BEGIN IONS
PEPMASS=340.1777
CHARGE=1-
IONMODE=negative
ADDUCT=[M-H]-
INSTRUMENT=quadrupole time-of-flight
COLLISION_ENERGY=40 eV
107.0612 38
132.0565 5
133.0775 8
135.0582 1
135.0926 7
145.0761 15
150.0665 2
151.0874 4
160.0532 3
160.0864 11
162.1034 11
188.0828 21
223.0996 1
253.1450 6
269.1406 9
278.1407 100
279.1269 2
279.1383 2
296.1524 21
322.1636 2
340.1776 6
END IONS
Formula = C18H23N5O2
Fragments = 296.1524 C16H18N5O-, 278.1407 C16H16N5-, 188.0828 C10H10N3O-, 145.0761 C9H9N2-, 107.0612 C6H7N2-
Smiles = O1C(C)Cc2c(C(=O)N3CCc4nc(CC)ncc4C3)n[nH]c2C1C
